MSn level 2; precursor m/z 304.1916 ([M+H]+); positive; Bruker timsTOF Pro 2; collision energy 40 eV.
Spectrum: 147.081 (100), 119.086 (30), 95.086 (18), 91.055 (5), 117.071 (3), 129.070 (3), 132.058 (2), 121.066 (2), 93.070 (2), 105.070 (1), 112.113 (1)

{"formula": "C18H25NO3", "smiles": "Cc1ccc2c(c1)CCC(C(=O)NC1CCCC(CO)C1)O2"}
